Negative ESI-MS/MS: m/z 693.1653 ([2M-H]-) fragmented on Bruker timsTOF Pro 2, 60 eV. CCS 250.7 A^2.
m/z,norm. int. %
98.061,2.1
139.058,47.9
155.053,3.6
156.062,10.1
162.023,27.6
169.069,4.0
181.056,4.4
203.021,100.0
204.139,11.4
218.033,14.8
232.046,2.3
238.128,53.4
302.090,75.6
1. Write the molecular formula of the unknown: C14H21NO5S2
2. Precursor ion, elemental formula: C28H41N2O10S4-
3. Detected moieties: carboxylic acid, alcohol, sulfonamide, pyrrolidine, thiophene
4. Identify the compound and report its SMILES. CC(C)(C)c1sc(C(=O)O)cc1S(=O)(=O)N1CCCC1CO
